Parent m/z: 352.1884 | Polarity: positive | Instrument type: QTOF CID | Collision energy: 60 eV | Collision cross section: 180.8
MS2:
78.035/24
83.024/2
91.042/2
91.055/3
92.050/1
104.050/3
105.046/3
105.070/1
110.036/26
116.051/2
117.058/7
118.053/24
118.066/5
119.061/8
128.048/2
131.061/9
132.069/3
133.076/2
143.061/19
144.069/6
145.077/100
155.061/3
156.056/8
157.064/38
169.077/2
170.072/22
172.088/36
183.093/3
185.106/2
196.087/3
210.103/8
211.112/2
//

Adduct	[M+H]+
Neutral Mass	351.1808
Candidate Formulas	C20H24F3NO (+0.4 ppm), C18H21N7O (+1.0 ppm), C17H26ClN5O (-4.2 ppm), C12H25F4N3O4 (+8.6 ppm); 43 CHNOPSFCl formulas within 10 ppm
Formula	C18H21N7O
Fragments	210.103 C13H12N3+, 172.088 C10H10N3+, 170.072 C10H8N3+, 145.077 C9H9N2+, 143.061 C9H7N2+, 118.053 C7H6N2+, 110.036 C4H4N3O+, 78.035 C5H4N+
Smiles	Cn1cnc(C(=O)N2Cc3cnn(-c4ccccn4)c3CC(C)(C)C2)n1
